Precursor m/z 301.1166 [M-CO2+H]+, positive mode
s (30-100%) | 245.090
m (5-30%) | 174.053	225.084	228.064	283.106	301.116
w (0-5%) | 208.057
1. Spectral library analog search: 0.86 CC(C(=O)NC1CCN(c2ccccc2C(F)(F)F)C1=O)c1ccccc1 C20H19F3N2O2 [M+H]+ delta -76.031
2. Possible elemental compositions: C15H15F3N2O4 (+2.2 ppm), C18H14F2N2O3 (+5.5 ppm), C16H22FO3PS (-5.7 ppm), C17H22ClFO2S (-6.3 ppm); 94 CHNOPSFCl formulas within 10 ppm
3. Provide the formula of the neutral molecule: C15H15F3N2O4
4. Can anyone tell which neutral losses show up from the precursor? H2O (water) to 283.106
5. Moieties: carboxylic acid, amide, lactam, benzene ring, trifluoromethyl
6. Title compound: 2-methyl-2-({2-oxo-1-[2-(trifluoromethyl)phenyl]pyrrolidin-3-yl}carbamoyl)acetic acid
7. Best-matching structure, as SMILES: CC(C(=O)O)C(=O)NC1CCN(c2ccccc2C(F)(F)F)C1=O
8. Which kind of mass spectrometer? Bruker timsTOF Pro 2
9. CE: 20 eV
10. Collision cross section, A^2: 159.9
